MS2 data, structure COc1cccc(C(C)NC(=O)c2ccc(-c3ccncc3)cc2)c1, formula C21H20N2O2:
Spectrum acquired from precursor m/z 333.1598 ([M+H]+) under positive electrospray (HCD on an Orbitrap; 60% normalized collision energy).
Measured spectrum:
```
154.065 , 3 <C11H8N+>
155.073 , 32 <C11H9N+>
156.081 , 11 <C11H10N+>
181.076 , 11 <C12H9N2+>
187.063 , 5
199.087 , 100 <C12H11N2O+>
219.105 , 2
232.113 , 13
247.100 , 4
247.136 , 3
275.129 , 4
```
